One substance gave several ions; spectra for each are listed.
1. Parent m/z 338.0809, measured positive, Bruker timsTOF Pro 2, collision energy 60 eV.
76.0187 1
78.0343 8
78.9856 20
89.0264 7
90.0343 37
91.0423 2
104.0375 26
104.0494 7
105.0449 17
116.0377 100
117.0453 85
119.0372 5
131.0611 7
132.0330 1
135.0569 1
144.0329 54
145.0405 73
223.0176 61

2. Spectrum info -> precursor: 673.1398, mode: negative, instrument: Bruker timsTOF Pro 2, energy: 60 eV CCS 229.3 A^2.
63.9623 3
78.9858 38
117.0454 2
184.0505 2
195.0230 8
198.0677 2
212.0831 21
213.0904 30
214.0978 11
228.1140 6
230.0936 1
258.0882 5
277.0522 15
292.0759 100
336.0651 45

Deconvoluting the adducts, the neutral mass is 337.0736 from 338.0809 as [M+H]+; 337.0735 from 673.1398 as [2M-H]-.
1. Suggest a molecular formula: C14H15N3O5S
2. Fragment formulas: from the [2M-H]- precursor, 292.0759 C13H14N3O3S-, 258.0882 C13H12N3O3-, 212.0831 C12H10N3O-, 195.0230 C8H7N2O2S-, 78.9858 CH3O2S-
3. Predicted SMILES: CS(=O)(=O)c1nc(C(=O)N2CCCC2C(=O)O)c2ccccn12
